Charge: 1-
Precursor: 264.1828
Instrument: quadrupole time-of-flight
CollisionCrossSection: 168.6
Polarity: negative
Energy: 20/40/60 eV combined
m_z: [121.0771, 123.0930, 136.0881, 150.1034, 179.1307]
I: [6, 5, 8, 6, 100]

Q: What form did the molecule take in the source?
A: [M-H]-
Q: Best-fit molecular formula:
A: C13H23N5O
Q: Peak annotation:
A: 179.1307 C9H15N4-; 136.0881 C7H10N3-; 121.0771 C7H9N2-
Q: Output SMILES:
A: CC(C)NC(=O)NCCNc1ccnc(C(C)C)n1
Q: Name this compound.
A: 3-(propan-2-yl)-1-(2-{[2-(propan-2-yl)pyrimidin-4-yl]amino}ethyl)urea
